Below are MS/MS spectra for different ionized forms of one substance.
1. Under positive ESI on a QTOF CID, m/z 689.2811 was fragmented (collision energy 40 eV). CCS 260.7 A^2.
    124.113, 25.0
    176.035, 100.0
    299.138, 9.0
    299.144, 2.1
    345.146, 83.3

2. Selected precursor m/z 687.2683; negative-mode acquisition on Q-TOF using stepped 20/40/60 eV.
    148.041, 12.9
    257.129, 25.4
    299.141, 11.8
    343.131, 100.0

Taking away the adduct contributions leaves 344.1369 from 689.2811 as [2M+H]+; 344.1378 from 687.2683 as [2M-H]-.
Q: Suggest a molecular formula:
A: C18H20N2O5
Q: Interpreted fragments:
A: from the [2M-H]- precursor, 343.131 C18H19N2O5-; 299.141 C17H19N2O3-; 257.129 C15H17N2O2-; 148.041 C8H6NO2-
Q: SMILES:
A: O=C1COc2cc(C(=O)N3C(C(=O)O)CC4CCCCC43)ccc2N1
